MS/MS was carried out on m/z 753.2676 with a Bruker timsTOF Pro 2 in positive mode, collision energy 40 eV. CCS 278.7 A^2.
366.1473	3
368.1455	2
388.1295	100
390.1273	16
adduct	[2M+Na]+
formula	C19H24ClNO4
precursor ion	C38H48Cl2N2NaO8+
